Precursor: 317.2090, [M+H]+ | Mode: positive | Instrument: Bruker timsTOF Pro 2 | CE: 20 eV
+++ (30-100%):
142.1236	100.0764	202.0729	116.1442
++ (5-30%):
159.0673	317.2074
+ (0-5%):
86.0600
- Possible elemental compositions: C8H26ClFN10 (+0.9 ppm), C18H27F3O (+1.0 ppm), C16H24N6O (+1.8 ppm), C15H29ClN4O (-4.0 ppm), C21H26F2 (+4.6 ppm); 16 CHNOPSFCl formulas within 10 ppm
- Candidate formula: C16H24N6O
- Precursor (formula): C16H25N6O+
- Total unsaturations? 8
- Annotated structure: CC(C)CN(C(=O)NCc1cccnc1-n1cncn1)C(C)C
